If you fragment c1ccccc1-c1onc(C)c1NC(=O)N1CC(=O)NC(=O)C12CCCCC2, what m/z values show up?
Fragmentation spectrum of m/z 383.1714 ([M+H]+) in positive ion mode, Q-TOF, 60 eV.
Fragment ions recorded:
<peaks>
110.0972|1.000 C7H12N+
105.0342|0.549 C7H5O+
77.0392|0.382 C6H5+
81.0705|0.322 C6H9+
132.0453|0.296 C8H6NO+
156.0451|0.220 C10H6NO+
130.0657|0.213 C9H8N+
108.0815|0.206 C7H10N+
</peaks>
Collision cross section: 188.6
